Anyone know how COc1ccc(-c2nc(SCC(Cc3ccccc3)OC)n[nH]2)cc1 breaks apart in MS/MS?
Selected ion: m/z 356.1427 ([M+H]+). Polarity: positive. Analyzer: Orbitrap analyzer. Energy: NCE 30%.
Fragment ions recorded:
Dominant (above 30% of base peak): 117.070	208.054	220.054	324.116
Intermediate (5-30%): 91.054	149.096
Minor (below 5%): 207.046
